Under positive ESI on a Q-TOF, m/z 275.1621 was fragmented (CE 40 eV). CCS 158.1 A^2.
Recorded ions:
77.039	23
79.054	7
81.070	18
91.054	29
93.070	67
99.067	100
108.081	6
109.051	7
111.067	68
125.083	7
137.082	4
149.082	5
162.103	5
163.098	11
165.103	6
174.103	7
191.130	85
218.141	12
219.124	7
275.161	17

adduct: [M+H]+
fragments: 191.130 C10H15N4+, 111.067 C4H7N4+, 99.067 C3H7N4+, 93.070 C7H9+, 91.054 C7H7+
formula: C13H18N6O
groups: pyrrolidine
smiles: Cc1noc(C23CCCC2CN(c2ncnn2C)C3)n1
